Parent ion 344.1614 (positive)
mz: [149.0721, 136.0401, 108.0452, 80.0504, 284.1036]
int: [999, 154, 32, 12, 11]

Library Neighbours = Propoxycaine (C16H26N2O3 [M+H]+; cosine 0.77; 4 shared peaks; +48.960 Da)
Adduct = [M+H]+
Formula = C18H21N3O4
Rdbe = 10
Groups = carboxylic acid; amide; benzene ring; pyrazole
Smiles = CC(C)Oc1ccc(C(=O)O)cc1NC(=O)c1n[nH]c2c1CCCC2
Instrument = Bruker timsTOF Pro 2
Collision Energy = 40 eV
Ccs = 184.8
